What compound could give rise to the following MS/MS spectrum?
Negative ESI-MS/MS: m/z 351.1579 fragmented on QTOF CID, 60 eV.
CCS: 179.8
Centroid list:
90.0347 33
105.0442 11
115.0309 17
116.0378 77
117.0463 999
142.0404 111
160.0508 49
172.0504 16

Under [M-H]-, neutral M equals 351.1579 + 1.0073 = 352.1652 Da.
Even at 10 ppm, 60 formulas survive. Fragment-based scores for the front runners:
C18H20N6O2 +1.1 ppm, 100%
C13H21ClN10 +3.6 ppm, 100%
C17H24N2O6 +4.9 ppm, 100%
No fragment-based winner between C18H20N6O2 and C13H21ClN10; C18H20N6O2 is assigned (+1.1 ppm, RDBE 12).
Peak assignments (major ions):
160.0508 C8H6N3O-, loss of C10H13N3O
142.0404 C8H4N3-, loss of C10H15N3O2
117.0463 C7H5N2-, loss of C11H14N4O2
116.0378 C7H4N2-, loss of C11H15N4O2
90.0347 C6H4N-, loss of C12H15N5O2
This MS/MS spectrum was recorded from CN1C(=O)CC(CNC(=O)c2cccc3[nH]cnc23)C1c1cnn(C)c1, which has the formula C18H20N6O2.
